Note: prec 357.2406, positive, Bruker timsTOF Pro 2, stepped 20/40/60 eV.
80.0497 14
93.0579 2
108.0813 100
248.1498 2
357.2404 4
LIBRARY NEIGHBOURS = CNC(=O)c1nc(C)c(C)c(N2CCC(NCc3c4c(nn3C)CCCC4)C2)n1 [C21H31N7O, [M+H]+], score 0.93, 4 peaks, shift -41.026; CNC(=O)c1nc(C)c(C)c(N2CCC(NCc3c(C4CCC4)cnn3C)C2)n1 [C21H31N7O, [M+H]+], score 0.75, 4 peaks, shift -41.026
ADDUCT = [M+H]+
NEUTRAL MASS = 356.2325
FORMULA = C19H28N6O
PRECURSOR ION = C19H29N6O+
RDBE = 9
SMILES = CCn1ccc(CNC2CCN(c3nc(C(=O)NC)nc(C)c3C)C2)c1
